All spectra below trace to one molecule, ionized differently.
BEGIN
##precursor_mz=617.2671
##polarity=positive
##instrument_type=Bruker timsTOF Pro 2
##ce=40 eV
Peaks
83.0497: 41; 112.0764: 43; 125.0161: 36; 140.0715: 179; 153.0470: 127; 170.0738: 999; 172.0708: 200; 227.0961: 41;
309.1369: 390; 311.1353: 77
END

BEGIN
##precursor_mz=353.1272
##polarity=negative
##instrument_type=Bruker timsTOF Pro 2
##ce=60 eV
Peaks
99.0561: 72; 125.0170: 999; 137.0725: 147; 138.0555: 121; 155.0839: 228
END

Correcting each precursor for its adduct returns 308.1299 from 617.2671 as [2M+H]+, 308.1290 from 353.1272 as [M+HCOO]-.
1. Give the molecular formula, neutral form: C16H21ClN2O2
2. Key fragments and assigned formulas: from the [2M+H]+ precursor, 309.1369 C16H22ClN2O2+; 170.0738 C9H13ClN+; 153.0470 C9H10Cl+; 140.0715 C7H10NO2+; 112.0764 C6H10NO+
3. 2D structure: CC(Cc1ccccc1Cl)NC(=O)CNC(=O)C1CC1C
